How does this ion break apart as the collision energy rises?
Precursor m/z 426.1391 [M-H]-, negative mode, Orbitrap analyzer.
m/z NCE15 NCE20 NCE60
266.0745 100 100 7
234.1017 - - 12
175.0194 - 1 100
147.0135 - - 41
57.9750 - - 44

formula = C24H21N5OS
smiles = Cc1[nH]c(=O)c(C#N)c(C)c1CSc1nnc(-c2ccccc2)n1Cc1ccccc1
